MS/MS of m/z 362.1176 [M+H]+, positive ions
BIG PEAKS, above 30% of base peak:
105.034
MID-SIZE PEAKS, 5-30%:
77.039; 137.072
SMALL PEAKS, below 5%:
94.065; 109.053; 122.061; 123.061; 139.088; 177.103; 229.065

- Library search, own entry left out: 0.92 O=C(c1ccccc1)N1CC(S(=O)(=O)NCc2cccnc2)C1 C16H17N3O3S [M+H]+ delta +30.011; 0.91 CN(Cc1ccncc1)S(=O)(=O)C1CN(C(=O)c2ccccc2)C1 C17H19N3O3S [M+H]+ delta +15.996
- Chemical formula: C17H19N3O4S
- Any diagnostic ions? 105.034 = benzoyl, 77.039 = phenyl
- Canonical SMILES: COc1cc(CNS(=O)(=O)C2CN(C(=O)c3ccccc3)C2)ccn1
- Instrument: Bruker timsTOF Pro 2
- Collision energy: 40 eV
- Collision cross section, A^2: 179.0
